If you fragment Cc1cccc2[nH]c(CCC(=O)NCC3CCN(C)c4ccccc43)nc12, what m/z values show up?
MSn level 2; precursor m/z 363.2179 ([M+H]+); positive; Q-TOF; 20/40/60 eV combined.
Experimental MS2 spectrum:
mz: [363.2183, 187.0873, 145.0778, 160.1128, 159.0927, 132.0812, 118.0656, 177.1392, 144.0814, 130.0659, 131.0729, 91.0544, 117.0578]
ab: [100, 88, 58, 33, 15, 11, 9, 9, 8, 5, 4, 3, 3]
